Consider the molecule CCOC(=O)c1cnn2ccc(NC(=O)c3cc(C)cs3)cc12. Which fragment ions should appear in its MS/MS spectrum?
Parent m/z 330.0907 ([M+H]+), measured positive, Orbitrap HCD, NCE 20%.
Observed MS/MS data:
INTENSE [over 30%]: 330.0901 [C16H16N3O3S+] | MODERATE [5 to 30%]: 125.0051 [C6H5OS+] 284.0486 [C14H10N3O2S+] 302.0590 [C14H12N3O3S+]
